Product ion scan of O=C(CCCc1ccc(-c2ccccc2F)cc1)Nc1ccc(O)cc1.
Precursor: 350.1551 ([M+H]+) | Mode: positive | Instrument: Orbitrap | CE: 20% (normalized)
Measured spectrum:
241.1028 100 C16H14FO+
110.0601 50 C6H8NO+
350.1555 28 C22H21FNO2+
178.0866 11 C10H12NO2+
223.0923 4 C16H12F+
185.0766 3 C13H10F+
